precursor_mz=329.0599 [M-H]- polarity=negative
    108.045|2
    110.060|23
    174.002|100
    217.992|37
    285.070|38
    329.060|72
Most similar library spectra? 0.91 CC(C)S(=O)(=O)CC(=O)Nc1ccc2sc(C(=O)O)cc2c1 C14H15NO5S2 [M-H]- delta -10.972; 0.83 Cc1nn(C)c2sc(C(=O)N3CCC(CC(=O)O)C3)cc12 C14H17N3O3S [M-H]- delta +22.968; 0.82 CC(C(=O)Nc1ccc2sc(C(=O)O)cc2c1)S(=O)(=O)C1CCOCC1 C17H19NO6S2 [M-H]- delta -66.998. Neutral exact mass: 330.0674. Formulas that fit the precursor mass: C16H14N2O4S (-0.8 ppm), C10H13F3N2O7 (-0.9 ppm), C11H17F2O7P (-2.5 ppm), C18H16Cl2N2 (-5.7 ppm); 96 CHNOPSFCl formulas within 10 ppm. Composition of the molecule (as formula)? C16H14N2O4S. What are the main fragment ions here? 285.070 C15H13N2O2S-, 217.992 C10H4NO3S-, 174.002 C9H4NOS-. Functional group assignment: carboxylic acid, amide, nitrile, benzene ring, thiophene. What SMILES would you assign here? N#CC1(C(=O)Nc2ccc3sc(C(=O)O)cc3c2)CCOCC1. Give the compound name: 5-(4-cyanooxane-4-amido)-1-benzothiophene-2-carboxylic acid. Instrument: Bruker timsTOF Pro 2. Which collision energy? 20 eV. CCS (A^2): 181.4.
